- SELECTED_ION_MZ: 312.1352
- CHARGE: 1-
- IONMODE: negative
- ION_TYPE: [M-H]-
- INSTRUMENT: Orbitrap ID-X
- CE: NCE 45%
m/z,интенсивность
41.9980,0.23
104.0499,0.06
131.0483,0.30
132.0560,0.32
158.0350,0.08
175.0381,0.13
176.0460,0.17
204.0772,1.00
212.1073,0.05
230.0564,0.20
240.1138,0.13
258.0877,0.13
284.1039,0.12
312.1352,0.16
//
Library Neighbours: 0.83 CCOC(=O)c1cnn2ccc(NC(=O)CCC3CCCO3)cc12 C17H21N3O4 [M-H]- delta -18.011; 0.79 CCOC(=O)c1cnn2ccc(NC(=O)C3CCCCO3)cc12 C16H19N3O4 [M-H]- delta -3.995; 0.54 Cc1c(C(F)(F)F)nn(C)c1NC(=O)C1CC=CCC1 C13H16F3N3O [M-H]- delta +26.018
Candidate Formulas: C17H19N3O3 (-0.5 ppm), C13H23F3NO2P (+2.0 ppm), C11H20N7O2P (+2.8 ppm), C11H25Cl2N5O (-3.6 ppm), C10H16FN9O2 (+4.4 ppm); 17 CHNOPSFCl formulas within 5 ppm
Formula: C17H19N3O3
Smiles: CCOC(=O)c1cnn2ccc(NC(=O)C3CC=CCC3)cc12
